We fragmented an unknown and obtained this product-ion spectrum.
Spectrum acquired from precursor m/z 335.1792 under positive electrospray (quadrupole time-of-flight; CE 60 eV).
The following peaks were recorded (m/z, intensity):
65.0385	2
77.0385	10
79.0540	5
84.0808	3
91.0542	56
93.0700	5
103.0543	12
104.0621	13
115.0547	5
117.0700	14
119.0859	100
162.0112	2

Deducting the [M+H]+ adduct from the precursor gives 335.1792 - 1.0073 = 334.1719 Da.
Accurate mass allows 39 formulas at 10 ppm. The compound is C18H26N2O2S (+1.3 ppm, 7 rings plus double bonds).
Fragment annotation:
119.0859 C9H11+, loss of C9H16N2O2S
117.0700 C9H9+, loss of C9H18N2O2S
104.0621 C8H8+, loss of C10H19N2O2S
103.0543 C8H7+, loss of C10H20N2O2S
93.0700 C7H9+, loss of C11H18N2O2S
91.0542 C7H7+, loss of C11H20N2O2S; benzyl/tropylium
77.0385 C6H5+, loss of C12H22N2O2S; phenyl
Q: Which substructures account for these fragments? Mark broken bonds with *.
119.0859 *Cc1cc(C)ccc1C
117.0700 *Cc1cc(C)ccc1C
104.0621 *c1cc(C)ccc1C
103.0543 *c1cc(C)ccc1C
Answer: C18H26N2O2S, CC(=O)NC1CCCN(C(=O)CSCc2cc(C)ccc2C)C1
